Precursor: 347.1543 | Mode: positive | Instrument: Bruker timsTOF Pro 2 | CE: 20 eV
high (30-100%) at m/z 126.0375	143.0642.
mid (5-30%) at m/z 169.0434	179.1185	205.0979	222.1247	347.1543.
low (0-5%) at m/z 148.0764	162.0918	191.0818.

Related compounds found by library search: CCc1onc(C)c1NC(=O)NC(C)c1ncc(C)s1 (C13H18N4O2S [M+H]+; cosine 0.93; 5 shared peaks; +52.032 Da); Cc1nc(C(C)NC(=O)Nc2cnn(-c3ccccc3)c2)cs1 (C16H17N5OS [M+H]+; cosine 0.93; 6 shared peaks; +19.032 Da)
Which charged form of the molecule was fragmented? [M+H]+
Molecular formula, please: C17H22N4O2S
Major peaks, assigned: 222.1247 C11H16N3O2+; 205.0979 C11H13N2O2+; 179.1185 C10H15N2O+; 169.0434 C7H9N2OS+; 143.0642 C6H11N2S+; 126.0375 C6H8NS+
Common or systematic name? N-methyl-3-[2-({[1-(2-methyl-1,3-thiazol-4-yl)ethyl]carbamoyl}amino)ethyl]benzamide
Please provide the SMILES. CNC(=O)c1cccc(CCNC(=O)NC(C)c2csc(C)n2)c1
